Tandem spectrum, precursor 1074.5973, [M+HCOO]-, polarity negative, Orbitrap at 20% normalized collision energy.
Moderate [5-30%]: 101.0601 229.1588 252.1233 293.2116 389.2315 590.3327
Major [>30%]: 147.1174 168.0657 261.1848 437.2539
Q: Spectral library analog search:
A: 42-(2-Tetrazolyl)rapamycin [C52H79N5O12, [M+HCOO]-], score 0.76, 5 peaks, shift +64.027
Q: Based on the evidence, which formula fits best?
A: C56H87NO16
Q: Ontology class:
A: Macrolide lactams
Q: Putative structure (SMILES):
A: COC1CC2CCC(C)C(O)(O2)C(=O)C(=O)N2CCCCC2C(=O)OC(C(C)CC2CCC(OC(=O)C(C)(CO)CO)C(OC)C2)CC(=O)C(C)C=C(C)C(O)C(OC)C(=O)C(C)CC(C)C=CC=CC=C1C
Q: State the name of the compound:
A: Temsirolimus
